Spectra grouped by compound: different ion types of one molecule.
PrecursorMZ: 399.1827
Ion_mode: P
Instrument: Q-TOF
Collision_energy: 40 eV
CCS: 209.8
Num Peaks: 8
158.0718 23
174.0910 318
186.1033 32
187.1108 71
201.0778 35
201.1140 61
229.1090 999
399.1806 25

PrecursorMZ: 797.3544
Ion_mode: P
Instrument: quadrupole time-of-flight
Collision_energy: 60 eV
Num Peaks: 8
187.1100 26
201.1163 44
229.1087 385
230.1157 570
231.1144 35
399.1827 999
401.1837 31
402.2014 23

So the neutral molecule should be 398.1754 from 399.1827 as [M+H]+; 398.1736 from 797.3544 as [2M+H]+.
{"formula": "C24H22N4O2", "fragments": "from the [M+H]+ precursor, 229.1090 C12H13N4O+, 201.1140 C11H13N4+, 201.0778 C10H9N4O+", "smiles": "CC(Oc1ccc(-c2ccccc2)cc1)C(=O)Nc1cccc(-c2nncn2C)c1", "name": "2-{[1,1'-biphenyl]-4-yloxy}-N-[3-(4-methyl-4H-1,2,4-triazol-3-yl)phenyl]propanamide"}
